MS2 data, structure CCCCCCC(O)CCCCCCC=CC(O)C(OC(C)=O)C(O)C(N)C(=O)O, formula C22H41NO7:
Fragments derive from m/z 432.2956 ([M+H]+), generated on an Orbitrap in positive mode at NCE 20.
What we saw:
mz = [104.0341, 146.0447, 301.2164, 318.2427, 319.2269, 336.2532, 378.2639, 396.2743]
intensity = [17, 100, 26, 18, 35, 43, 25, 30]
assignment = ["C3H6NO3+", "C5H8NO4+", "C20H29O2+", "C20H32NO2+", "C20H31O3+", "C20H34NO3+", "C22H36NO4+", "C22H38NO5+"]
